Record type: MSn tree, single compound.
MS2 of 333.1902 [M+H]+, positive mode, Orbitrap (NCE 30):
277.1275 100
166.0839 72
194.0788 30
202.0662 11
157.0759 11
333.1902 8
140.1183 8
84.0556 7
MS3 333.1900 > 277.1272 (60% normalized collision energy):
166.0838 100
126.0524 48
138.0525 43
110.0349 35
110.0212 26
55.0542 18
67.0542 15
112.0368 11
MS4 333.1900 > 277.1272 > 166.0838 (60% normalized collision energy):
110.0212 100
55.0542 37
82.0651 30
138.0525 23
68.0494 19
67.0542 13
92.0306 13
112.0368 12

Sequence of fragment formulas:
C15H24F3N4O+ -(C4H8)-> C11H16F3N4O+ -(C4H5N3O)-> C7H11F3N+
FORMULA: C15H23F3N4O
SMILES: CC(C)(C)n1cc(NC(=O)C2CCCN(CC(F)(F)F)C2)cn1
